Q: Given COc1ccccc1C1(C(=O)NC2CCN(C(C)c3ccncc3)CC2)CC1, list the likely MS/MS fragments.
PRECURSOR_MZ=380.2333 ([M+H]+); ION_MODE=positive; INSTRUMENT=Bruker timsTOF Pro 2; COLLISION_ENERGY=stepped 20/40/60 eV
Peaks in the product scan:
80.0496	2	C5H6N+
91.0545	63	C7H7+
106.0655	15	C7H8N+
107.0495	6	C7H7O+
115.0546	5	C9H7+
117.0702	6	C9H9+
119.0859	11	C9H11+
129.0702	2	C10H9+
131.0498	2	C9H7O+
132.0574	7
147.0810	58	C10H11O+
175.0758	5	C11H11O2+
189.1392	7	C12H17N2+
380.2342	100	C23H30N3O2+
CCS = 193.6
